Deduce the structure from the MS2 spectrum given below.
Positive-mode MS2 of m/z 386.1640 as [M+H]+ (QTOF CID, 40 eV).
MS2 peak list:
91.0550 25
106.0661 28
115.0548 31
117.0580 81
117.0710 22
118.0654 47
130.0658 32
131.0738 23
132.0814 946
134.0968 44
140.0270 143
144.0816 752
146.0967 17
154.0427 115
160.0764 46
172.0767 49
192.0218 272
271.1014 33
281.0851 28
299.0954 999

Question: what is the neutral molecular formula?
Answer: C21H24ClN3O2
Question: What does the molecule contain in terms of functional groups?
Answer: lactam; tertiary amine; aniline nitrogen; benzene ring; morpholine; aryl chloride
Question: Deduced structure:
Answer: O=C1C(Nc2ccccc2CN2CCOCC2)CCN1c1ccc(Cl)cc1
